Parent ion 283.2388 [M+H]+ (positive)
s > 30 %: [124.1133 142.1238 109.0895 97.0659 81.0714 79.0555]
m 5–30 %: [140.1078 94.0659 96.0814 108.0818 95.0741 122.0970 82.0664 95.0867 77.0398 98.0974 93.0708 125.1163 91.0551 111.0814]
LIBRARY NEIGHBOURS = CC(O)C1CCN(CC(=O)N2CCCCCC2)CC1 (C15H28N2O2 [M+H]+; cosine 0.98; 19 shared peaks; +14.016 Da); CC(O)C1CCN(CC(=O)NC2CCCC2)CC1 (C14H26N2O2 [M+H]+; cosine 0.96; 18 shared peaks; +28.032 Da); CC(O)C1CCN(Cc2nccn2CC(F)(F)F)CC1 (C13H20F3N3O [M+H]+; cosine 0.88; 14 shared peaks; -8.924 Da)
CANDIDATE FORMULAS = C16H30N2O2 (+2.8 ppm), C9H27FN8O (+8.3 ppm)
FORMULA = C16H30N2O2
FRAGMENTS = 142.1238 C8H16NO+, 124.1133 C8H14N+, 109.0895 C7H11N+, 97.0659 C6H9O+, 81.0714 C6H9+
GROUPS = amide, alcohol, tertiary amine, piperidine
NAME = 2-[4-(1-hydroxyethyl)piperidin-1-yl]-N-(2-methylcyclohexyl)acetamide
SMILES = CC(O)C1CCN(CC(=O)NC2CCCCC2C)CC1
INSTRUMENT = Bruker timsTOF Pro 2
COLLISION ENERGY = 60 eV
CCS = 177.2
